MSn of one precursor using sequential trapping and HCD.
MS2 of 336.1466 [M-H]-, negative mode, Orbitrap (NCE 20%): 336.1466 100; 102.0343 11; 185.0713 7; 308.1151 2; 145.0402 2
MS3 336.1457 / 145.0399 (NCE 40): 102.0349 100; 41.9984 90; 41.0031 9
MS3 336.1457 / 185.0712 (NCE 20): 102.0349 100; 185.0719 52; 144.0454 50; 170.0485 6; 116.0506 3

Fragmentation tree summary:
C18H18N5O2-, minus C10H13N3O gives C8H5N2O-
C18H18N5O2-, minus C7H9N3O gives C11H9N2O-
FORMULA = C18H19N5O2
NAME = 4-CYANO-N-[1-(3-ETHOXYPYRAZIN-2-YL)PYRROLIDIN-3-YL]BENZAMIDE
SMILES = CCOc1nccnc1N1CCC(NC(=O)c2ccc(C#N)cc2)C1
